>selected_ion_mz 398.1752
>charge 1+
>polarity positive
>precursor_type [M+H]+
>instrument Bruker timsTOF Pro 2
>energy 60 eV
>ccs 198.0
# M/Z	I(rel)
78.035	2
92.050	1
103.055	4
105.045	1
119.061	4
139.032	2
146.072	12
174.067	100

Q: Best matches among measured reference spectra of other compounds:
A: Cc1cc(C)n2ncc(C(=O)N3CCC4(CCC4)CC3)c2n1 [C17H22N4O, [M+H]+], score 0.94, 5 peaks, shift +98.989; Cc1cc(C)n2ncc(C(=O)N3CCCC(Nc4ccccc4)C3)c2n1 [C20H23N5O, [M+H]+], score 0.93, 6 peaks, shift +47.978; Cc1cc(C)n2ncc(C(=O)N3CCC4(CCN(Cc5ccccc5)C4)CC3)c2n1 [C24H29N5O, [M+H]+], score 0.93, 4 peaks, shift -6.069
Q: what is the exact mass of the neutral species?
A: 397.1669
Q: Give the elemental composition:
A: C21H24ClN5O
Q: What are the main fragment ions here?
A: 174.067 C9H8N3O+, 146.072 C8H8N3+, 119.061 C7H7N2+, 103.055 C8H7+
Q: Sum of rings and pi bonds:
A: 12
Q: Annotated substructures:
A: amide; tertiary amine; benzene ring; piperazine; pyrazole; pyrimidine; aryl chloride
Q: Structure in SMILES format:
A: n1cc(C(=O)N2CCN(C(C)c3ccccc3Cl)CC2)c2nc(C)cc(C)n12
